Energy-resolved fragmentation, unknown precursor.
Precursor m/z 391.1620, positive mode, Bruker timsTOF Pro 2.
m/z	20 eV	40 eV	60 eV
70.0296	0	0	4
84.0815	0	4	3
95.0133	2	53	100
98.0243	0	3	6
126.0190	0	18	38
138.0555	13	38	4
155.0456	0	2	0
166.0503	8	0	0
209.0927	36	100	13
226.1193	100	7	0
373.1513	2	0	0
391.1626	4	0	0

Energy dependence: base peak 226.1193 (C10H16N3O3+) at low CE -> 95.0133 (C5H3O2+) at high CE.
ADDUCT: [M+H]+
FRAGMENTS: 226.1193 C10H16N3O3+, 209.0927 C10H13N2O3+, 138.0555 C7H8NO2+, 126.0190 C5H4NO3+, 95.0133 C5H3O2+
FORMULA: C18H22N4O6
SMILES: N(CC1CCCN1C(=O)c1cc(OC)no1)C(=O)C(C)NC(=O)c1ccco1
